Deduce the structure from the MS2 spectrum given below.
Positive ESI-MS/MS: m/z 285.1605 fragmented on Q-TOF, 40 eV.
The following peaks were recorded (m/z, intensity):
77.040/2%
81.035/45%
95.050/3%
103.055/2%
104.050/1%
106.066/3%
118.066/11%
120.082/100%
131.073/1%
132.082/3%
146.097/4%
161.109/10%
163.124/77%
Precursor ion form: [M+H]+. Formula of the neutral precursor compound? C17H20N2O2. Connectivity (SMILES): O=C(CCc1ccco1)N1CCN(c2ccccc2)CC1.
